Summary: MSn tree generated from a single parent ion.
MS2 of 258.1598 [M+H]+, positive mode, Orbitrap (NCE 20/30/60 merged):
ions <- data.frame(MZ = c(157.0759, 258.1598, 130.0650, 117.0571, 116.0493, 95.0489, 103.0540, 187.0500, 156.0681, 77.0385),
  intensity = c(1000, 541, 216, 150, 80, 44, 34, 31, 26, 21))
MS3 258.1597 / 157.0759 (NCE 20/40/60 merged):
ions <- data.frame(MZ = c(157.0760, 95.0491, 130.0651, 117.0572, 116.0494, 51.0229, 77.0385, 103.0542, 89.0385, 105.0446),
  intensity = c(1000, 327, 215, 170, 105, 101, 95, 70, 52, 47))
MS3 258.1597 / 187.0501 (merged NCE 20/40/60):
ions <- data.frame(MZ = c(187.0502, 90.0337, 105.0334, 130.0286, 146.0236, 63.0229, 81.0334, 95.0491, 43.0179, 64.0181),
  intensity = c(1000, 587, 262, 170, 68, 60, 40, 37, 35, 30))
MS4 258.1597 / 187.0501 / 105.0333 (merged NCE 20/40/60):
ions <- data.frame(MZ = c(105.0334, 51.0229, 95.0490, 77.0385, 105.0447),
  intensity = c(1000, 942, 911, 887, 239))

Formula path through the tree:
C15H20N3O+, minus C5H11NO gives C10H9N2+
Formula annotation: C15H19N3O. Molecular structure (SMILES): OC1CCN(Cc2ccn(-c3ccccc3)n2)CC1.
